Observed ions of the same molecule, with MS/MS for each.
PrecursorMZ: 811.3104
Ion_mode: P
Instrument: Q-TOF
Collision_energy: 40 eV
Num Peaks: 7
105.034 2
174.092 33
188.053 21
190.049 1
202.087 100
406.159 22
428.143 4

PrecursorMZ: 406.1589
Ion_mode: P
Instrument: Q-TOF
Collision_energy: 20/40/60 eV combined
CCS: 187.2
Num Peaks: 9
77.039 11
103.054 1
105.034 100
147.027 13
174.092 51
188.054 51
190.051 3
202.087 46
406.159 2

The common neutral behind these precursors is 405.1516 from 811.3104 as [2M+H]+; 405.1516 from 406.1589 as [M+H]+.
Formula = C23H23N3O2S
Fragments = from the [2M+H]+ precursor, 202.087 C12H12NO2+; 188.053 C11H10NS+; 174.092 C11H12NO+
Smiles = c1ccccc1C(=O)N1CCCC1C(=O)NCc1ccc(-c2csc(C)n2)cc1
